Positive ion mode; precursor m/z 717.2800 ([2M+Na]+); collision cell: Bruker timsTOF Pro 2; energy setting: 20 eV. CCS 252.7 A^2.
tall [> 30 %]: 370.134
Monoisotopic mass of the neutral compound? 347.1445
Q: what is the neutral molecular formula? C18H19F2N3O2
Compute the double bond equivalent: 10
